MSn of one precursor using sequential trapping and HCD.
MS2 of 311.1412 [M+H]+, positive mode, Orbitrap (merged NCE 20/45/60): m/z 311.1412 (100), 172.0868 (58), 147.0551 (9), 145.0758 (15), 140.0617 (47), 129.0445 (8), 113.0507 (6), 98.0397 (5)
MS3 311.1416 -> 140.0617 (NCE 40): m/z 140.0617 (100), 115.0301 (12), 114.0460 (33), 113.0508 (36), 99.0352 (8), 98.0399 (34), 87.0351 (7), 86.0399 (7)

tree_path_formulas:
C16H16FN6+ -(C10H9N3)-> C6H7FN3+
- Identify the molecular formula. C16H15FN6
- Give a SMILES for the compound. Fc1cnc(N2CCN(c3cnc4ccccc4n3)CC2)nc1
